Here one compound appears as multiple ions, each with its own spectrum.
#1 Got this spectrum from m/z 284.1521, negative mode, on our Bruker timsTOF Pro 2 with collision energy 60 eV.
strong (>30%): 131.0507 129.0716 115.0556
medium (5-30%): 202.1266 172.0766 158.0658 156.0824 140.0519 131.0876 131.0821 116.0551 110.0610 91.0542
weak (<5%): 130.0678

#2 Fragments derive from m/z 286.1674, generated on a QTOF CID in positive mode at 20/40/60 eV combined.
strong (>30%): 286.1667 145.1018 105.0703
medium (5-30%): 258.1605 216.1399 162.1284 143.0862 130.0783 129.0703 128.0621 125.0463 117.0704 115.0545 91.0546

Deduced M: 285.1594 from 284.1521 as [M-H]-, 285.1601 from 286.1674 as [M+H]+.
{"formula": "C15H19N5O", "fragments": "from the [M-H]- precursor, 131.0876 C10H11-; 131.0507 C9H7O-; 129.0716 C10H9-; 115.0556 C9H7-; 91.0542 C7H7-", "smiles": "c1(C)ccccc1C1CCCN1C(=O)CCc1nn[nH]n1"}
